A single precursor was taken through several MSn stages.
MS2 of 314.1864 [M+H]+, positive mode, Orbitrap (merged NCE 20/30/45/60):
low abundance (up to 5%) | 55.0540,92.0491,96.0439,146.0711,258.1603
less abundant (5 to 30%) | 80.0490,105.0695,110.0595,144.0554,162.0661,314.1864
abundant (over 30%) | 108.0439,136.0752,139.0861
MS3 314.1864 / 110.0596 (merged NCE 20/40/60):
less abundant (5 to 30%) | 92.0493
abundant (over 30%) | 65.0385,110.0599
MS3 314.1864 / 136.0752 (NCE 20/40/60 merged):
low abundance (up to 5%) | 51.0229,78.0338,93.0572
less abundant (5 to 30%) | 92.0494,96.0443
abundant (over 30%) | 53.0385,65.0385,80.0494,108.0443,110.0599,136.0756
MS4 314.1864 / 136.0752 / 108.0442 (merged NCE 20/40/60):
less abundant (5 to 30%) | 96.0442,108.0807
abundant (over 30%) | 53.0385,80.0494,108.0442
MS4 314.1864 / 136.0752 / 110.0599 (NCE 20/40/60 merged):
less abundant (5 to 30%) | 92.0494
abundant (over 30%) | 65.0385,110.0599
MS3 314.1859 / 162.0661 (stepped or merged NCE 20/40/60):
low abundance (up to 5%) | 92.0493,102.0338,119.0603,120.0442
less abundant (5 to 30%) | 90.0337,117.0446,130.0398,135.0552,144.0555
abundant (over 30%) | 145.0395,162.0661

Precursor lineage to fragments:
C18H24N3O2+, minus C12H16N2O gives C6H8NO+
C18H24N3O2+, minus C10H14N2O gives C8H10NO+, minus C2H4 gives C6H6NO+
C18H24N3O2+, minus C10H14N2O gives C8H10NO+, minus C2H2 gives C6H8NO+
C18H24N3O2+, minus C10H16O gives C8H8N3O+
1. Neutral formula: C18H23N3O2
2. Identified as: 3-[(2-ETHOXYPYRIDIN-3-YL)METHYL]-3-METHYL-1-(2-PHENYLETHYL)UREA
3. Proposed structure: CCOc1ncccc1CN(C)C(=O)NCCc1ccccc1
